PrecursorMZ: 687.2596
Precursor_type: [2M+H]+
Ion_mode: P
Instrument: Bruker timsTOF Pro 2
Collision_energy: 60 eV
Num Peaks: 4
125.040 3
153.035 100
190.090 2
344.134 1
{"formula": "C16H22FNO4S", "precursor_ion": "C32H45F2N2O8S2+", "rdbe": "6", "smiles": "c1(C(=O)N(C)C2CCCCC2S(C)(=O)=O)ccc(F)c(OC)c1", "name": "4-fluoro-N-(2-methanesulfonylcyclohexyl)-3-methoxy-N-methylbenzamide"}
